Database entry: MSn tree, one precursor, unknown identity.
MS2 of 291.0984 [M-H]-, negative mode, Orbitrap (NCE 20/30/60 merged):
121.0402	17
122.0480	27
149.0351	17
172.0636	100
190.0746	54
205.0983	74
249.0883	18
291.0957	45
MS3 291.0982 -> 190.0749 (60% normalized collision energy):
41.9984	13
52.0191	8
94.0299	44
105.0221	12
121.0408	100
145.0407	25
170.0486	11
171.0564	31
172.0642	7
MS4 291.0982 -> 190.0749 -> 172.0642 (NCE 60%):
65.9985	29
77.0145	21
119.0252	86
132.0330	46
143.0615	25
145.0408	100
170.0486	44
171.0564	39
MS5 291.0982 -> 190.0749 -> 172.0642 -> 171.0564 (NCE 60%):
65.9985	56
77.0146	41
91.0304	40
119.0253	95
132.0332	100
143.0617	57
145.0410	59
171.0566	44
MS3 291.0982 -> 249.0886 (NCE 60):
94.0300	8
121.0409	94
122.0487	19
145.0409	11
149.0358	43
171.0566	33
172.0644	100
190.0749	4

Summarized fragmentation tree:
C14H15N2O5- -(C4H5O3)-> C10H10N2O2- -(H2O)-> C10H8N2O- -(H)-> C10H7N2O-
C14H15N2O5- -(C2H2O)-> C12H13N2O4-
Formula: C14H16N2O5
Smiles: COc1ccc(NC(C)=O)c(NC(=O)C2CC2C(=O)O)c1
